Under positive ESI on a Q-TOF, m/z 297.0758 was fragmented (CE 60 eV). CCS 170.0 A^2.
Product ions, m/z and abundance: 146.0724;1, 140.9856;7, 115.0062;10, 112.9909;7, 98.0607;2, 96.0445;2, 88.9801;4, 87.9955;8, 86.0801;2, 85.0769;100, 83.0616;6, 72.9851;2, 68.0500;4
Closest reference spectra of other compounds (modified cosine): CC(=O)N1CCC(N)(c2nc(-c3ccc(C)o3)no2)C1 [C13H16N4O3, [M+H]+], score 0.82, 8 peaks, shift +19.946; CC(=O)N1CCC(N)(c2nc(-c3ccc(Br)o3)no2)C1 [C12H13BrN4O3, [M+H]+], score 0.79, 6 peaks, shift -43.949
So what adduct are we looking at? [M+H]+
Anyone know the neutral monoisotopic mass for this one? 296.0676
Formulas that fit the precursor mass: C10H18ClN2O4P (-2.5 ppm), C12H13ClN4O3 (+3.1 ppm), C9H16F4O4S (-6.8 ppm), C12H16Cl2F2N2 (+9.0 ppm); 59 CHNOPSFCl formulas within 10 ppm
Neutral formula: C12H13ClN4O3
Interpreted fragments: 140.9856 C5H2ClN2O+, 85.0769 C4H9N2+, 83.0616 C4H7N2+, 68.0500 C4H6N+
Which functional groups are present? amide; primary amine; pyrrolidine; furan; aryl chloride
Best-matching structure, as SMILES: CC(=O)N1CCC(N)(c2nc(-c3ccc(Cl)o3)no2)C1
